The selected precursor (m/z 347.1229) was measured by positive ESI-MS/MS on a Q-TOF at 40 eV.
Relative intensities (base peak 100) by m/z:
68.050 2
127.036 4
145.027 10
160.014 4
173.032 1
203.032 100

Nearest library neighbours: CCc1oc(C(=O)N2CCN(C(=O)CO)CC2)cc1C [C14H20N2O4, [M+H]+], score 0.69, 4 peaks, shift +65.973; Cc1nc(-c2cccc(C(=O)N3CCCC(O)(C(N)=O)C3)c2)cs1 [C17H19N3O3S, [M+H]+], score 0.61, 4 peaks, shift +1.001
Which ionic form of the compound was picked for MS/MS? [M+H]+
Suggest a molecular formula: C15H17F3N2O4
Groups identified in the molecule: amide, alcohol, methoxy, benzene ring, pyrrolidine, trifluoromethyl
Give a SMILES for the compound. O=C(N)CC1CN(C(=O)c2ccc(C(F)(F)F)cc2OC)CC1O
Title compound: rac-2-[(3R,4S)-4-hydroxy-1-[2-methoxy-4-(trifluoromethyl)benzoyl]pyrrolidin-3-yl]acetamide
